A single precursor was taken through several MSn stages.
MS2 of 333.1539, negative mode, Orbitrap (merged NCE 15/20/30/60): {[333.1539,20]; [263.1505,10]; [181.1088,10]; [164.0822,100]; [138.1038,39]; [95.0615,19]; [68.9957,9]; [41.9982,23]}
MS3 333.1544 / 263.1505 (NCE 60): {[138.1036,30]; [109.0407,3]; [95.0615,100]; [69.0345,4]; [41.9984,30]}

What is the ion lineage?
C14H20F3N4O2-, minus CHF3 gives C13H19N4O2-
Ion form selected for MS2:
[M-H]-
Identify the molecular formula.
C14H21F3N4O2
2D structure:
N(C(=O)N1CCC(O)(C(F)(F)F)CC1)C(C)Cc1cc(C)[nH]n1
